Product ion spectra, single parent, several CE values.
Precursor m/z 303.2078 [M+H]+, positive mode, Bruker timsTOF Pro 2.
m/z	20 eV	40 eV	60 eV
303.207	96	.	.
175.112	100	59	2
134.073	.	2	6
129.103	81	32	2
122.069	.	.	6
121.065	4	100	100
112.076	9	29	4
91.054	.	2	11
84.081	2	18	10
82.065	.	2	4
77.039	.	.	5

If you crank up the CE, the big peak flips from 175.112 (C12H15O+) to 121.065 (C8H9O+).
fragments: 175.112 C12H15O+, 129.103 C6H13N2O+, 121.065 C8H9O+, 112.076 C6H10NO+, 91.054 C7H7+, 84.081 C5H10N+
formula: C18H26N2O2
smiles: COc1ccc(C2(NC(=O)C3CCN(C)C3)CCCC2)cc1
